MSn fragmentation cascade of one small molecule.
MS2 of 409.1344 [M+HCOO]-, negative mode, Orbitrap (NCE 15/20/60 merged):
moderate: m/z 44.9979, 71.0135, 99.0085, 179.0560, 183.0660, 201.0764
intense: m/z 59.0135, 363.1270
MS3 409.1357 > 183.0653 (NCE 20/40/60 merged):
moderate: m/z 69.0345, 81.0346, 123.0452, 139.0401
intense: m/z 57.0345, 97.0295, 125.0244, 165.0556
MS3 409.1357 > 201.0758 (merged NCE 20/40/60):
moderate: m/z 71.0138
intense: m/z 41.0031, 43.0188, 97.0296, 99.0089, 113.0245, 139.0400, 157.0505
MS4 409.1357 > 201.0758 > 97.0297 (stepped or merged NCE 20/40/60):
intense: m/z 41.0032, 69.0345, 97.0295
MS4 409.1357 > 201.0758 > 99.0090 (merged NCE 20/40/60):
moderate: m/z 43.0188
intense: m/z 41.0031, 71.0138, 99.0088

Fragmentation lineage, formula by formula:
C16H25O12- -(C7H14O8)-> C9H11O4-
C16H25O12- -(C7H12O7)-> C9H13O5- -(C4H8O3)-> C5H5O2-
C16H25O12- -(C7H12O7)-> C9H13O5- -(C5H10O2)-> C4H3O3-
Q: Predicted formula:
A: C15H24O10
Q: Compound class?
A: Lipids and lipid-like molecules > Prenol lipids > Terpene glycosides
Q: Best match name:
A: Harpagide
Q: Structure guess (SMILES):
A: CC1(O)CC(O)C2(O)C=COC(OC3OC(CO)C(O)C(O)C3O)C12
Q: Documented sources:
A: Scrophularia ningpoensis, Harpagophytum procumbens, Ajuga reptans and 71 more
